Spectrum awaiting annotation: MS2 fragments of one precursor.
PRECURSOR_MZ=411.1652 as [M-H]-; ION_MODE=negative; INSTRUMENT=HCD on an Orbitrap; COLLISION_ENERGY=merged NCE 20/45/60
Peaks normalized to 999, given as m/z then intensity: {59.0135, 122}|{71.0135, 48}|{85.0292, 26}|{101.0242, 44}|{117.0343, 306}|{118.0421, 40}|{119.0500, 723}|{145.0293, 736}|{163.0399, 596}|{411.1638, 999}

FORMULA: C20H28O9
NP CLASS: Shikimates and Phenylpropanoids / Phenylpropanoids (C6-C3)
SMILES: C1(O)C(OC(C)CC(C)OC(=O)C=Cc2ccc(O)cc2)OC(CO)C(O)C1O
